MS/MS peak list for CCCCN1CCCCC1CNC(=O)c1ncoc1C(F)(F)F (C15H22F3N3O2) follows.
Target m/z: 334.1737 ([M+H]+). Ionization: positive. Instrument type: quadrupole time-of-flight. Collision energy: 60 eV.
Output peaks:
79.056|18 81.071|11 84.082|25 98.097|26 112.113|9 113.999|23 140.144|51 163.996|100
CCS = 172.8
